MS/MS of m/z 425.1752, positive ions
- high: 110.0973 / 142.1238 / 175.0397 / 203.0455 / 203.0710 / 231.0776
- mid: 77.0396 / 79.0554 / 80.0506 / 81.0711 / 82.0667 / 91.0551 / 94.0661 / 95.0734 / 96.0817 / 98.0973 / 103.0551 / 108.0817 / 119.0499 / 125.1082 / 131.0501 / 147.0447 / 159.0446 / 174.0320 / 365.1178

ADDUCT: [M+H]+
CANDIDATE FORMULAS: C15H27Cl2FN8O (+2.4 ppm), C20H28N2O6S (+2.6 ppm), C15H28F4N2O5S (+5.7 ppm), C11H27F3N8O2S2 (+6.8 ppm), C23H22F2N4O2 (-7.4 ppm); 183 CHNOPSFCl formulas within 10 ppm
FORMULA: C20H28N2O6S
FRAGMENTS: 203.0710 C12H11O3+, 175.0397 C10H7O3+, 142.1238 C8H16NO+
RDBE: 8
SMILES: C(NS(=O)(=O)c1ccc2oc(C(=O)OCC)c(C)c2c1)C1(COC)CCNCC1
INSTRUMENT: Bruker timsTOF Pro 2
COLLISION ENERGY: 60 eV
CCS: 211.8
